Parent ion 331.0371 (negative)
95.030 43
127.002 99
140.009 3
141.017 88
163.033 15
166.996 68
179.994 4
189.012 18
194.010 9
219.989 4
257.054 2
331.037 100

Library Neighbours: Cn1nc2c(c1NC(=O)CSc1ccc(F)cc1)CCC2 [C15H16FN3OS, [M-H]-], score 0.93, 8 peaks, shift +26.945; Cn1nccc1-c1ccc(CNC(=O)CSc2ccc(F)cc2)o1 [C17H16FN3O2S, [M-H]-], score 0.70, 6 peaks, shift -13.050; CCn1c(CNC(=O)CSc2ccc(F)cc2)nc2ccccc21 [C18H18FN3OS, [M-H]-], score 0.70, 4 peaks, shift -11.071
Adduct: [M-H]-
Formula: C16H13FN2OS2
Precursor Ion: C16H12FN2OS2-
Fragments: 189.012 C9H5N2OS-, 163.033 C8H7N2S-, 141.017 C7H6FS-, 127.002 C6H4FS-, 95.030 C6H4F-
Smiles: c1(NC(=O)CSc2ccc(F)cc2)ccc2sc(C)nc2c1
Instrument: Orbitrap ID-X
Collision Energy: stepped or merged NCE 20/30/60
